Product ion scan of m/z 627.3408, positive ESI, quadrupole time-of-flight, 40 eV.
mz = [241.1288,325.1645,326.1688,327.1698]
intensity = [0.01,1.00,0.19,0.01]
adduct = [2M+Na]+
formula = C16H22N4O2
fragments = 325.1645 C16H22N4NaO2+
rdbe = 8
